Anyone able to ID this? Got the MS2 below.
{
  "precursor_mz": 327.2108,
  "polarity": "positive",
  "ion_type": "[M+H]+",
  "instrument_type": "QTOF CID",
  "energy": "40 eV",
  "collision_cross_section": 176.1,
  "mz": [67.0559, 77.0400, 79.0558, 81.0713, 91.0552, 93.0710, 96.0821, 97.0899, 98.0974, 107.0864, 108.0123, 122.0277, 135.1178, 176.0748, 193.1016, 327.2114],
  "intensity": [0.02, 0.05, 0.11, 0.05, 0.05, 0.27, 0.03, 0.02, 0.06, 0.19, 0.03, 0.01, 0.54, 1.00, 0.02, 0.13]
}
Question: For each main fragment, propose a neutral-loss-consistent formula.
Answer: 176.0748 C7H14NO2S+, 135.1178 C10H15+, 107.0864 C8H11+, 98.0974 C6H12N+, 93.0710 C7H9+, 81.0713 C6H9+, 79.0558 C6H7+, 77.0400 C6H5+
Question: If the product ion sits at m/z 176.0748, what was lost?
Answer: C10H17N
Question: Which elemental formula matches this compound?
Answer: C17H30N2O2S
Question: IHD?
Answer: 4
Question: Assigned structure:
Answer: CS(=O)(=O)N1CCC(CNC2CC3CC2C2CCCC32)CC1
Question: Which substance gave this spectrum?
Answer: N-[(1-methanesulfonylpiperidin-4-yl)methyl]tricyclo[5.2.1.0,2,6]decan-8-amine
